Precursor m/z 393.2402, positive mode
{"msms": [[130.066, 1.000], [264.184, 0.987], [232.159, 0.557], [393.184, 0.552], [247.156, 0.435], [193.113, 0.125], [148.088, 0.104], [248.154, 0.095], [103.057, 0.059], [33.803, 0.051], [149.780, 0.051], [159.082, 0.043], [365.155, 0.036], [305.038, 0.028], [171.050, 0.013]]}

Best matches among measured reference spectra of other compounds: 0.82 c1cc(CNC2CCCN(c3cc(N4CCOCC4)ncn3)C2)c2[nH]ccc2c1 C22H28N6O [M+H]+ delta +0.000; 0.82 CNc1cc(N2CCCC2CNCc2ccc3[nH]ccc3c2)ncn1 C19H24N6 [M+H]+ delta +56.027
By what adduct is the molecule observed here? [M+H]+
Give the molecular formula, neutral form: C22H28N6O
Give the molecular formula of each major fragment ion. 264.184 C13H22N5O+; 232.159 C12H18N5+; 130.066 C9H8N+
What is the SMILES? c1(N2CCCC(NCc3cccc4[nH]ccc34)C2)cc(N2CCOCC2)ncn1
Instrument: Bruker timsTOF Pro 2
Collision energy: 40 eV
CCS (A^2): 198.2
